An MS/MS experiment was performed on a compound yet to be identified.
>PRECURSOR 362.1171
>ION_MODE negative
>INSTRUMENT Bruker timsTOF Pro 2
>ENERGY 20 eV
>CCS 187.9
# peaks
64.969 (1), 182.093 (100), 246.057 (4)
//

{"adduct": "[M-H]-", "formula": "C17H21N3O4S", "smiles": "Cc1noc(C2CCC(CNS(=O)(=O)C3Cc4ccccc4C3)O2)n1"}
